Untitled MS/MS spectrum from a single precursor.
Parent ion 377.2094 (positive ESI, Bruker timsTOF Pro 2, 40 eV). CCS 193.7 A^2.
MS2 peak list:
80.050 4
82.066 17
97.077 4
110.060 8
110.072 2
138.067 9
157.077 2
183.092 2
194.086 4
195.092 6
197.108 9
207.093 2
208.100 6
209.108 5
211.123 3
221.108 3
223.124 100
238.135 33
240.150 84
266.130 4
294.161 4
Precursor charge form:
[M+H]+
Chemical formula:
C21H24N6O
Structural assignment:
O=C(CCCc1c[nH]nn1)N1CCC(c2nccc(-c3ccccc3)n2)CC1
